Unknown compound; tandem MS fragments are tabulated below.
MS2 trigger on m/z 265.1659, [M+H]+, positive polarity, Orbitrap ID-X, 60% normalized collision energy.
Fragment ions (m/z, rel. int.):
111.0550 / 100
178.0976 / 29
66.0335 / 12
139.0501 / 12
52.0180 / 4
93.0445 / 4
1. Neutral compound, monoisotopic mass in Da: 264.1586
2. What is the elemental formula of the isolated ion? C13H21N4O2+
3. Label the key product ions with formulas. 178.0976 C9H12N3O+, 111.0550 C5H7N2O+, 93.0445 C5H5N2+, 66.0335 C4H4N+, 52.0180 C3H2N+
4. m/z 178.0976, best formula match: C9H12N3O+
5. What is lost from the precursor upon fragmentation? C4H9NO (morpholine) to 178.0976
6. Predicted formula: C13H20N4O2
7. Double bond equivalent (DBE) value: 6
8. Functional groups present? amide; tertiary amine; morpholine
9. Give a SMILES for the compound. Cc1cnc(C(=O)N(C)CCN2CCOCC2)cn1
